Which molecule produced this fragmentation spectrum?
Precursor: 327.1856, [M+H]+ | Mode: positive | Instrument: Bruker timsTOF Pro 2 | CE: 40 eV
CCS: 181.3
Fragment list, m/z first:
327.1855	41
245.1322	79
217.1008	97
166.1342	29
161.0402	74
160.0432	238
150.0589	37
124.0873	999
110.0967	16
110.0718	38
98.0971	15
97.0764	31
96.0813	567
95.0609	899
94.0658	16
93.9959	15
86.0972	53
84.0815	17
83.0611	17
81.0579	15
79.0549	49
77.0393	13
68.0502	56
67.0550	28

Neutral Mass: 326.1776
Precursor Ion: C15H27N4O2S+
Fragments: 124.0873 C6H10N3+; 96.0813 C6H10N+; 95.0609 C5H7N2+
Formula: C15H26N4O2S
Rdbe: 5
Groups: sulfonamide; piperidine; pyrrolidine; pyrazole
Smiles: CC(C)CN(Cc1cnn(C)c1)S(=O)(=O)N1CC2CCC1C2
